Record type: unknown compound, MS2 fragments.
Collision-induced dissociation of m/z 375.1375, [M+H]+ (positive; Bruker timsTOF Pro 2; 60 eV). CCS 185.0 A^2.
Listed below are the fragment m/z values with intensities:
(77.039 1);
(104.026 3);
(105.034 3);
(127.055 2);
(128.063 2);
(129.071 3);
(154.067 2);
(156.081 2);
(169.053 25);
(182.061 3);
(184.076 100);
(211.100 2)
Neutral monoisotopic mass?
374.1300
MolecularFormula:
C19H22N2O4S
Suggested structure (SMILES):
CN(C(=O)c1cccc(S(=O)(=O)N2CCCC(O)C2)c1)c1ccccc1
